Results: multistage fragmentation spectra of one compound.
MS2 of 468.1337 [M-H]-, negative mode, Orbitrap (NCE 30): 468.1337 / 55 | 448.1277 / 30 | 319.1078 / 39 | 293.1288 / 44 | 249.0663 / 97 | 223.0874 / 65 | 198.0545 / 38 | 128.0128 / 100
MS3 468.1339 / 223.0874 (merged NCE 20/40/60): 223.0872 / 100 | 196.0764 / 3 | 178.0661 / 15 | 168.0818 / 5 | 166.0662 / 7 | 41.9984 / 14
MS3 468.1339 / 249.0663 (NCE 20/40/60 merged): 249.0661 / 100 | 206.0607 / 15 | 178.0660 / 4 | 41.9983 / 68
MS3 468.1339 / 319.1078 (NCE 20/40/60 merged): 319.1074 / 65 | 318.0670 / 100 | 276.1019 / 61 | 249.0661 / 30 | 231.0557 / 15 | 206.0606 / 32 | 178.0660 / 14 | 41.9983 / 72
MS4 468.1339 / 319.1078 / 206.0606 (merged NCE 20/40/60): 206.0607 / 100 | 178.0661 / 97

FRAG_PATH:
C22H19F5N3O3-, minus C15H9NO gives C7H10F5N2O2-
Q: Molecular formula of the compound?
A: C22H20F5N3O3
Q: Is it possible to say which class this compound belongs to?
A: Dibenzazepines
Q: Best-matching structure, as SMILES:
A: CC(C)(C(=O)NCC(F)(F)C(F)(F)F)C(=O)NC1C(=O)Nc2ccccc2-c2ccccc21
